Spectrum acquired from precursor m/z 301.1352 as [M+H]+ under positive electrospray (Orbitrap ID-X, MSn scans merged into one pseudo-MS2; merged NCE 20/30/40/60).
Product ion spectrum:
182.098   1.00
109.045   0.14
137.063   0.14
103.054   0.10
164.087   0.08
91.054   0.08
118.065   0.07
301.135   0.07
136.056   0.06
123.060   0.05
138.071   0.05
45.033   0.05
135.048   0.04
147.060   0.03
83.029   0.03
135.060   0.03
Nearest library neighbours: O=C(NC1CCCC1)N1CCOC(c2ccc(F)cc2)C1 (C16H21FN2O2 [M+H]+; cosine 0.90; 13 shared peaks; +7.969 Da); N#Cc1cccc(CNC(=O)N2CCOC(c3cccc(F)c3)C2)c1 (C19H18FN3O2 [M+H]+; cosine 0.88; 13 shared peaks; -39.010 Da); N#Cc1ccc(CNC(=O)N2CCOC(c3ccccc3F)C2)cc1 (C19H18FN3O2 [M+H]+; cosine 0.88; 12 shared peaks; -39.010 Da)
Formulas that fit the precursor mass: C17H17FN2O2 (+1.7 ppm), C10H25N2O4PS (+2.2 ppm), C16H22ClFO2 (-4.4 ppm); 19 CHNOPSFCl formulas within 5 ppm
So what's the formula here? C17H17FN2O2
Fragment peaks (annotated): 182.098 C10H13FNO+; 164.087 C10H11FN+; 137.063 C8H8FN+; 136.056 C8H7FN+; 118.065 C8H8N+; 109.045 C7H6F+; 103.054 C8H7+; 91.054 C7H7+
What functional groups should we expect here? urea; benzene ring; morpholine; aryl fluoride
Output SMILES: O=C(Nc1ccccc1)N1CCOC(c2ccc(F)cc2)C1
